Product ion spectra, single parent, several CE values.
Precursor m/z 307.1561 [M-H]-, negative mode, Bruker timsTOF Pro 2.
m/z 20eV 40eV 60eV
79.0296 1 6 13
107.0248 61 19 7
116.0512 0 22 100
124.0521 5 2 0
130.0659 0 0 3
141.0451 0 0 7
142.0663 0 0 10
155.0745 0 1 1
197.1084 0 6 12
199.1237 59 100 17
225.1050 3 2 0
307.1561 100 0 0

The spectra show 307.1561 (C18H19N4O-) as the strongest signal at low energy, with 116.0512 (C8H6N-) taking its place at high energy.
fragments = 199.1237 C13H15N2-, 197.1084 C13H13N2-, 142.0663 C10H8N-, 116.0512 C8H6N-, 107.0248 C5H3N2O-, 79.0296 C4H3N2-
formula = C18H20N4O
smiles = C(=O)(Cc1ncc[nH]1)N1CCCCC1c1cc2ccccc2[nH]1
name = 2-(1H-imidazol-2-yl)-1-[2-(1H-indol-2-yl)piperidin-1-yl]ethan-1-one
